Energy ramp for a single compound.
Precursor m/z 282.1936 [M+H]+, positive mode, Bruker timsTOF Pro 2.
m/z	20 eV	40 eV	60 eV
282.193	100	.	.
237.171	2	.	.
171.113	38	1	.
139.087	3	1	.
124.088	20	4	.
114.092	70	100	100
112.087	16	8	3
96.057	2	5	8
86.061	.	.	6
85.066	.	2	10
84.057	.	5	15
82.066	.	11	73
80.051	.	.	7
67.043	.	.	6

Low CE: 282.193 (C13H24N5O2+) most intense. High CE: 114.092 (C6H12NO+) most intense.
Formula	C13H23N5O2
Smiles	C1CCC(COC)(C(N)=O)N1Cc1c(C)nnn1CC
